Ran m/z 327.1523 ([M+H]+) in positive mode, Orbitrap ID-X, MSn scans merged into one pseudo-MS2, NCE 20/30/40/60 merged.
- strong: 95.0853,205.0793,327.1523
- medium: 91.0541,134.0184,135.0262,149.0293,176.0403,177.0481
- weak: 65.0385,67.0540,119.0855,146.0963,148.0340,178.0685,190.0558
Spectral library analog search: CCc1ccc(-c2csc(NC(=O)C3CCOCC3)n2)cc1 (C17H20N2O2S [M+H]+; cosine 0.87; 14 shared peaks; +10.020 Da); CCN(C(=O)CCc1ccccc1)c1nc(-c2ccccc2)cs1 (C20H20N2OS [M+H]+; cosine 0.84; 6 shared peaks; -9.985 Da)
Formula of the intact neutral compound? C19H22N2OS
Identify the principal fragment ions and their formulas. 205.0793 C11H13N2S+; 177.0481 C9H9N2S+; 176.0403 C9H8N2S+; 95.0853 C7H11+; 91.0541 C7H7+
Loss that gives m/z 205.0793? C8H10O
Diagnostic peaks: 91.0541 = benzyl/tropylium
Give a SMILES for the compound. CCc1ccc(-c2csc(NC(=O)C3CC4CCC3C4)n2)cc1
